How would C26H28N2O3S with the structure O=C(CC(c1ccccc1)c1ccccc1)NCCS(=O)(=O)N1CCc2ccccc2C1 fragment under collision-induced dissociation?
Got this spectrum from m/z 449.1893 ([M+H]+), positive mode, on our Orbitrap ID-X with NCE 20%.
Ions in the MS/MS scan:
strong (>30%): 134.0963 167.0856
medium (5-30%): 316.1004
